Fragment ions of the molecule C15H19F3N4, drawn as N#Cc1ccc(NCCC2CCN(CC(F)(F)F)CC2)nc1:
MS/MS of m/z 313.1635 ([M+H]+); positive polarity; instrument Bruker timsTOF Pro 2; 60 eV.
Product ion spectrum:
s, 30-100%	92.031 [C3H4F2N+]; 103.030 [C6H3N2+]; 110.022 [C3H3F3N+]; 112.037 [C3H5F3N+]; 126.053 [C4H7F3N+]; 132.056 [C7H6N3+]
m, 5-30%	76.019 [C5H2N+]; 76.056; 82.066 [C5H8N+]; 83.011 [C2H2F3+]; 96.081 [C6H10N+]; 105.045 [C6H5N2+]; 120.057 [C6H6N3+]; 138.053 [C5H7F3N+]; 166.084 [C7H11F3N+]; 194.118 [C9H15F3N+]
Ion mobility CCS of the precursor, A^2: 174.5
